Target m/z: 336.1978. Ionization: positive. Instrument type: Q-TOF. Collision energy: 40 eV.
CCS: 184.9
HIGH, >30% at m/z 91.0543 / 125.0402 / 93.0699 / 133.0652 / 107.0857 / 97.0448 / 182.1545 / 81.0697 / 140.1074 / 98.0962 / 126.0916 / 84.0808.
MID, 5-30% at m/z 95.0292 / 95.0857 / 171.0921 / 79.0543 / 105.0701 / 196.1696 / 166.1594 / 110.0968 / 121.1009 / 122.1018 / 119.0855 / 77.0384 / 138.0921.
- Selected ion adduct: [M+H]+
- Possible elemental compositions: C12H26FN7OS (+0.5 ppm), C19H26FNO3 (+2.5 ppm), C19H29NO2S (-4.1 ppm); 22 CHNOPSFCl formulas within 10 ppm
- Write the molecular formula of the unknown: C19H26FNO3
- Precursor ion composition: C19H27FNO3+
- Structure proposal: O=C(COc1cccc(F)c1)N1CCCCC(C2CCOCC2)C1
- Molecule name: 2-(3-fluorophenoxy)-1-[3-(oxan-4-yl)azepan-1-yl]ethan-1-one
